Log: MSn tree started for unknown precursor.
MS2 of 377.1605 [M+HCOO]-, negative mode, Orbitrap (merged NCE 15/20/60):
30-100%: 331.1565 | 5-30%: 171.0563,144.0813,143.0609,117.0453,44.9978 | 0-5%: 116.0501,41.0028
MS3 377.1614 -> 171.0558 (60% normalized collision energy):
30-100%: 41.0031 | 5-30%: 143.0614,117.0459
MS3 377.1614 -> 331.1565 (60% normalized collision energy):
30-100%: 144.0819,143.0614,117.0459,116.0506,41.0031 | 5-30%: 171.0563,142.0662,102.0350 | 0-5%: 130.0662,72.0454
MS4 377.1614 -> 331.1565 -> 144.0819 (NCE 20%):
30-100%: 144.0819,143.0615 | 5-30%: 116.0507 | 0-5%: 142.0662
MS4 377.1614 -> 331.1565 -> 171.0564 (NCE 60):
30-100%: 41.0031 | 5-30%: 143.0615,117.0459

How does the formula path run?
C21H21N4O3- -(C11H14N2O2)-> C10H7N2O-
C21H21N4O3- -(CH2O2)-> C20H19N4O- -(C10H9N3O)-> C10H10N-
C21H21N4O3- -(CH2O2)-> C20H19N4O- -(C10H12N2)-> C10H7N2O-
Q: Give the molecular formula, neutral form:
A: C20H20N4O
Q: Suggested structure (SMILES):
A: CC(c1cccc(C#N)c1)N(C)C(=O)CCc1[nH]nc2ccccc12
